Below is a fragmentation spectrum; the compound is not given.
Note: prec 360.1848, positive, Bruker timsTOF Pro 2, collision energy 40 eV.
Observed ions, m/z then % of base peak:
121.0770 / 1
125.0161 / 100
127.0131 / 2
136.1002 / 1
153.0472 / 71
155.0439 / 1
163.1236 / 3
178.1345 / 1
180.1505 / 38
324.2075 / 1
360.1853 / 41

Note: [M+H]+ assumed; M = 360.1848 - 1.0073 = 359.1775 Da.
formula_candidates=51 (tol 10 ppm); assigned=C20H26ClN3O; error=+3.0 ppm; rdbe=9
The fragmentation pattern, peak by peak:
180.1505 C10H18N3+, loss of C10H9ClO
163.1236 C10H15N2+, loss of C10H12ClNO
153.0472 C9H10Cl+, loss of C11H17N3O
125.0161 C7H6Cl+, loss of C13H21N3O; chlorobenzyl
Substructure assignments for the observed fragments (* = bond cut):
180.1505 *N1CCCC(Cc2nccn2C)C1
163.1236 *CCCC(C*)Cc1nccn1C
153.0472 *C(C)(C)c1ccccc1Cl
Correct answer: Cn1ccnc1CC1CCCN(C(=O)C(C)(C)c2ccccc2Cl)C1 with formula C20H26ClN3O
